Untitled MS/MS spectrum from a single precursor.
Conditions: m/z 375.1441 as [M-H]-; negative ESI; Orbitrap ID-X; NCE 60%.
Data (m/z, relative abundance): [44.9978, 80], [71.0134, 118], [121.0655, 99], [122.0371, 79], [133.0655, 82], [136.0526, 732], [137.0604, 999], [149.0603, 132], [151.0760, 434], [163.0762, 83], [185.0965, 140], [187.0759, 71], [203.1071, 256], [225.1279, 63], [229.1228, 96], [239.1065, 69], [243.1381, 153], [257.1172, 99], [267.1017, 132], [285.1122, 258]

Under [M-H]-, neutral M equals 375.1441 + 1.0073 = 376.1514 Da.
Neutral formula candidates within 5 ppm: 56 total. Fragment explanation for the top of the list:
C14H25N4O6P +0.5 ppm, 100%
C21H25FO3S +1.4 ppm, 100%
C20H24O7 -2.2 ppm, 100%
Tied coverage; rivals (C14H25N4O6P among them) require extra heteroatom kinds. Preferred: C20H24O7, -2.2 ppm, RDBE 9.
Top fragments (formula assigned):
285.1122 C17H17O4-, loss of C3H6O3
203.1071 C13H15O2-, loss of C7H8O5
151.0760 C9H11O2-, loss of C11H12O5
137.0604 C8H9O2-, loss of C12H14O5
136.0526 C8H8O2-, loss of C12H15O5
Fragment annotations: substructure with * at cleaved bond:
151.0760 *CC1C(C)=CC(=O)C(O)C1(*)C
137.0604 *C1C(C)=CC(=O)C(O)C1(*)C
136.0526 *C1C(C)=CC(=O)C(O)C1(*)C
Answer: Ailanthone; C20H24O7; C=C1C(O)C2(O)OCC34C(CC5C(C)=CC(=O)C(O)C5(C)C23)OC(=O)CC14
Isomeric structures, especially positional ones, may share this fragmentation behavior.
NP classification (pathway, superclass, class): Terpenoids; Triterpenoids
Genus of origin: Ailanthus
